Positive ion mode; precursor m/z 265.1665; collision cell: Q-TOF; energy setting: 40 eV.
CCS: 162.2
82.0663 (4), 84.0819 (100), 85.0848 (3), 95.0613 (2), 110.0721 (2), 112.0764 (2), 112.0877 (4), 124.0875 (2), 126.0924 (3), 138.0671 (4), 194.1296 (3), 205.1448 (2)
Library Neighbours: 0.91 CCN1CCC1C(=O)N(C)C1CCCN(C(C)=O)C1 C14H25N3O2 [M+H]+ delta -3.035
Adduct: [M+H]+
Formula: C13H20N4O2
Fragments: 138.0671 C6H8N3O+, 112.0877 C5H10N3+, 84.0819 C5H10N+
Smiles: CC(=O)N1CCC(C)(C(=O)Nc2cn(C)nc2C)C1
